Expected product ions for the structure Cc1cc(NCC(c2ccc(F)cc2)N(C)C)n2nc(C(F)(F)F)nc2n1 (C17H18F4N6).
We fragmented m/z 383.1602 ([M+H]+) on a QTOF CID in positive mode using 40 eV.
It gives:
338.1028 (77) [C15H12F4N5+]; 311.0912 (15); 186.0715 (21); 177.0390 (100); 166.1034 (45) [C10H13FN+]; 162.0722 (9) [C10H9FN+]; 151.0797 (13); 121.0452 (8) [C8H6F+]
